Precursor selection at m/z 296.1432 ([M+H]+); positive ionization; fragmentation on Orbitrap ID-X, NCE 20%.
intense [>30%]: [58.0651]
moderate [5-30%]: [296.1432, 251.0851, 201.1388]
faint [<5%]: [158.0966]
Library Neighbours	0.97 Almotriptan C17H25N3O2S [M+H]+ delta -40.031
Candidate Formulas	C14H18F5N (-0.1 ppm), C14H21N3O2S (+1.6 ppm), C12H23FNO4P (+3.6 ppm), C12H26NO3PS (-4.0 ppm), C13H26ClNO2S (-4.6 ppm); 13 CHNOPSFCl formulas within 5 ppm
Formula	C14H21N3O2S
Neutral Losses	C2H7N (dimethylamine or ethylamine) to 251.0851
Diagnostic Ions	58.0651 = dimethyliminium
Class	Indoles and derivatives / Tryptamines and derivatives
Smiles	CNS(=O)(=O)Cc1ccc2[nH]cc(CCN(C)C)c2c1
Name	sumatriptan
